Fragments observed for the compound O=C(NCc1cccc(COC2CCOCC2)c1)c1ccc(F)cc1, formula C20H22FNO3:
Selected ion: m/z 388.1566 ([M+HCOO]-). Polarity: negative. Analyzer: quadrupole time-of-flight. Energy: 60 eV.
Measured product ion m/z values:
95.030 100
101.060 36
144.044 16
116.050 9
191.108 6
107.048 6
144.080 6
220.078 6
241.087 6
240.086 5
